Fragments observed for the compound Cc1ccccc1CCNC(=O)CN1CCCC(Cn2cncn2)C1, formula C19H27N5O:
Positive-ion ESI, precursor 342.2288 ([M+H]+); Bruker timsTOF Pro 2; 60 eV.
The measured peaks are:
large, 30-100%: 91.055 [C7H7+]; 110.097 [C7H12N+]; 119.086 [C9H11+]; 136.088 [C7H10N3+]; 179.130 [C9H15N4+]. medium, 5-30%: 67.054 [C5H7+]; 82.065 [C5H8N+]; 148.113 [C10H14N+].
